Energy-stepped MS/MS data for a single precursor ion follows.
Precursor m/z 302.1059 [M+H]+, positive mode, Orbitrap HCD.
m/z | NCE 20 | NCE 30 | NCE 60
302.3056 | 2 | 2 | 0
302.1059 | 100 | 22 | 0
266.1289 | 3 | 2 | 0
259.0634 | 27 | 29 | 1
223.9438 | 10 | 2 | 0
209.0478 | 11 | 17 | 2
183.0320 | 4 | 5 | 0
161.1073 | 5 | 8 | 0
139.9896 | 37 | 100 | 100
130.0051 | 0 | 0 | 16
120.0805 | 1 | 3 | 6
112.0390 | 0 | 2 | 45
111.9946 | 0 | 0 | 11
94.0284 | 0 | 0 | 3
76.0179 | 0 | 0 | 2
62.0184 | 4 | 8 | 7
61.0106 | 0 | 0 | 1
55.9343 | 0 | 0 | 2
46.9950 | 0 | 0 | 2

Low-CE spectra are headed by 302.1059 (C16H17ClN3O+); high-CE spectra are headed by 139.9896 (C6H3ClNO+).
1. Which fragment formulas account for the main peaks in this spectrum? 259.0634 C14H12ClN2O+; 209.0478 C10H10ClN2O+; 139.9896 C6H3ClNO+; 111.9946 C5H3ClN+
2. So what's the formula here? C16H16ClN3O
3. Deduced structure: O=C(c1cccnc1Cl)N1CCN(c2ccccc2)CC1
4. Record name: 1-(2-CHLORONICOTINOYL)-4-PHENYLPIPERAZINE
